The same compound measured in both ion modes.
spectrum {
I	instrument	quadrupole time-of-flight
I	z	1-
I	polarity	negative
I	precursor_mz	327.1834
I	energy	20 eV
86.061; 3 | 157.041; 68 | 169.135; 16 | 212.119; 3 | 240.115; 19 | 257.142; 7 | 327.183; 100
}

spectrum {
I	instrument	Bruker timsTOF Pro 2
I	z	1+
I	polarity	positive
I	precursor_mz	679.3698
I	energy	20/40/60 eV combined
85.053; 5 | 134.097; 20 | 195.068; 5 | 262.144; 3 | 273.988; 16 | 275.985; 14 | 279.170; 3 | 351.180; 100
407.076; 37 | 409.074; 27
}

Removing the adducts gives 328.1907 from 327.1834 as [M-H]-; 328.1903 from 679.3698 as [2M+Na]+.
Formula: C18H24N4O2
Fragments: from the [2M+Na]+ precursor, 351.180 C18H24N4NaO2+, 195.068 C11H7N4+, 134.097 C9H12N+
Smiles: CC(C)C(=O)NC1CCCN(C(=O)CNc2ccc(C#N)cc2)C1
